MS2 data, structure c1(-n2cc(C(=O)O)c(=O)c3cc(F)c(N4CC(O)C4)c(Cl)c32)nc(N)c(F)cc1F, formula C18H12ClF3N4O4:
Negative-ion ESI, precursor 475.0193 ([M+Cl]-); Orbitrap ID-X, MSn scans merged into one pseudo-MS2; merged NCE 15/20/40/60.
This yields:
213.046[17]
268.032[7]
282.036[9]
283.043[18]
289.052[7]
293.012[8]
295.043[10]
301.052[5]
309.058[10]
311.074[5]
319.062[6]
339.069[29] C17H9F2N4O2-
383.059[13] C18H9F2N4O4-
403.065[13] C18H10F3N4O4-
439.041[100] C18H11ClF3N4O4-
475.017[38]
